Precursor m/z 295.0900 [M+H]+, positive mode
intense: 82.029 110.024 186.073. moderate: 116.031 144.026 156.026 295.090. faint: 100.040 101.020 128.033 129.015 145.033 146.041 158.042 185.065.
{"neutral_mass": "294.0816", "formula": "C14H12F2N2O3", "name": "1-(6,7-difluoro-2-methyl-3,4-dihydro-2H-1,4-benzoxazin-4-yl)-2-(1,2-oxazol-3-yl)ethan-1-one", "smiles": "CC1CN(C(=O)Cc2ccon2)c2cc(F)c(F)cc2O1", "instrument": "Bruker timsTOF Pro 2", "collision_energy": "20/40/60 eV combined"}
